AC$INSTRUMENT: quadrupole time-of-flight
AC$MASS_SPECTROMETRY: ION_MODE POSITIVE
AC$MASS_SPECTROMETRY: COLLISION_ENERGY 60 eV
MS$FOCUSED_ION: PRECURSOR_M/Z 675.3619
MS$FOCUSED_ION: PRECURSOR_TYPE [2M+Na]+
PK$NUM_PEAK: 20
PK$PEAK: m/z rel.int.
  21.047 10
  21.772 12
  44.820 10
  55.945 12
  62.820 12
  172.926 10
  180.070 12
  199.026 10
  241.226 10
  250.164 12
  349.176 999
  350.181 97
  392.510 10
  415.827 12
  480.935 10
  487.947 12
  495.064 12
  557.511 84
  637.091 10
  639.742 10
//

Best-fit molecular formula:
C17H22N6O
Please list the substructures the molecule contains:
nitrile, pyrazole
Can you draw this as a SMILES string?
CCn1cc(C2OCCC2CNc2[nH]nc(C3CC3)c2C#N)cn1
